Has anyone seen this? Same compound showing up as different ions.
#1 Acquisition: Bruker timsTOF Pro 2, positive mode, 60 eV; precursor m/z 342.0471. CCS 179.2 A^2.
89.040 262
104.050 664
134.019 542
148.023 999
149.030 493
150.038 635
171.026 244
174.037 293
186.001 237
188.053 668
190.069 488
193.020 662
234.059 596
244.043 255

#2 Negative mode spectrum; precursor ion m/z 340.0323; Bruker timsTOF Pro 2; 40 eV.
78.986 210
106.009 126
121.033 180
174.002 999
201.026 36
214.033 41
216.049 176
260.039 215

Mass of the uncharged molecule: 341.0398 from 342.0471 as [M+H]+, 341.0396 from 340.0323 as [M-H]-.
formula	C14H15NO5S2
fragments	from the [M+H]+ precursor, 150.038 C8H8NS+
name	5-(2-methanesulfonyl-2-methylpropanamido)-1-benzothiophene-2-carboxylic acid
smiles	CC(C)(C(=O)Nc1ccc2sc(C(=O)O)cc2c1)S(C)(=O)=O
